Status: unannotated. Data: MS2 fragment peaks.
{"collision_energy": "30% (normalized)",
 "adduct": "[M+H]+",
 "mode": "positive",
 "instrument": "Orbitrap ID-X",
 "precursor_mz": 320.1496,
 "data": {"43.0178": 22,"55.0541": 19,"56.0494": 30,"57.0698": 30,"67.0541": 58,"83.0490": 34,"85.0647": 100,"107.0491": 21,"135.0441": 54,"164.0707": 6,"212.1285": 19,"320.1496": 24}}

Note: [M+H]+ assumed; M = 320.1496 - 1.0073 = 319.1423 Da.
Within 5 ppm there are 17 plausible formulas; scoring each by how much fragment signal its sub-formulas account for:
C10H21N7O3S -1.0 ppm, 100%
C17H21NO5 +1.1 ppm, 100%
C15H23F2NO2S +1.8 ppm, 100%
C14H22FNO6 -2.5 ppm, 85%
C11H22N5O4P +4.3 ppm, 100%
Equal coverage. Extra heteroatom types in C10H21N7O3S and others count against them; C17H21NO5 stands (+1.1 ppm, RDBE 8).
Main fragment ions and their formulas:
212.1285 C11H18NO3+, loss of C6H4O2
135.0441 C8H7O2+, loss of C9H15NO3
107.0491 C7H7O+, loss of C10H15NO4
85.0647 C5H9O+, loss of C12H13NO4
83.0490 C5H7O+, loss of C12H15NO4
67.0541 C5H7+, loss of C12H15NO5
57.0698 C4H9+, loss of C13H13NO5; butyl cation
56.0494 C3H6N+, loss of C14H16O5
43.0178 C2H3O+, loss of C15H19NO4
Substructure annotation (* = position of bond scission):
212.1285 *CC(*)C(=O)N1CC(OCC2CCOC2)C1
135.0441 *C1COc2ccccc2O1
107.0491 *COc1ccccc1*
85.0647 *CC1CCOC1
Solution: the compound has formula C17H21NO5 and SMILES O=C(C1COc2ccccc2O1)N1CC(OCC2CCOC2)C1.
